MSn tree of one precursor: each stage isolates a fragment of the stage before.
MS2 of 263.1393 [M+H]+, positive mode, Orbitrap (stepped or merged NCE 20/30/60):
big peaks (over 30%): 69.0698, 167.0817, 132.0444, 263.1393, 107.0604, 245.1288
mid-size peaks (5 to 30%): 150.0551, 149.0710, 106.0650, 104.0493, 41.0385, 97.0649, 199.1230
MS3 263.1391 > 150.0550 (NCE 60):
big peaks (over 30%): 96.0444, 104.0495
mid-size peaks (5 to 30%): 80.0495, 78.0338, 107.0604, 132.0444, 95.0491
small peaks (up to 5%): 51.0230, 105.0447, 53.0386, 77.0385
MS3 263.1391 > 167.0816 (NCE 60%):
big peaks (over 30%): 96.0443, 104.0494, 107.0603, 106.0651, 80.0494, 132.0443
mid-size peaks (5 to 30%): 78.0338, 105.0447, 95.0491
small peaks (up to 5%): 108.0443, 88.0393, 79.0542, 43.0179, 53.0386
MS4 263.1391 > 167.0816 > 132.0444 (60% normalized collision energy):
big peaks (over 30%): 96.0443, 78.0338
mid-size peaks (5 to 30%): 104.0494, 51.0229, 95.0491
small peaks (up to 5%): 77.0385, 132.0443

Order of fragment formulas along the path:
C14H19N2O3+ -(C6H11NO)-> C8H8NO2+
C14H19N2O3+ -(C6H8O)-> C8H11N2O2+ -(H5NO)-> C8H6NO+
Question: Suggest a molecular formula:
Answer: C14H18N2O3
Question: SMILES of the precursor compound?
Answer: C1(C(=O)NC(CC(=O)O)c2ccccn2)CCCC1
